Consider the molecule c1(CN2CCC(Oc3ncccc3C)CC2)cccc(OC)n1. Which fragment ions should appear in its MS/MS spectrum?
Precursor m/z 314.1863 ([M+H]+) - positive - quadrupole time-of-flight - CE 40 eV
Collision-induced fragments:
**large** 122.0605 [C7H8NO+]
**medium** 77.0392 [C6H5+]; 79.0547 [C6H7+]; 151.0869 [C8H11N2O+]; 176.1062 [C11H14NO+]; 205.1340 [C12H17N2O+]
**small** 83.0735 [C5H9N+]; 92.0501 [C6H6N+]; 94.0657 [C6H8N+]; 174.0914 [C11H12NO+]; 177.1042 [C10H13N2O+]
